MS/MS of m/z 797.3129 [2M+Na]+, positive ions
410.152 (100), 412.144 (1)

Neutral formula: C20H25N3O3S. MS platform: Bruker timsTOF Pro 2. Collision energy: 40 eV. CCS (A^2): 267.5.
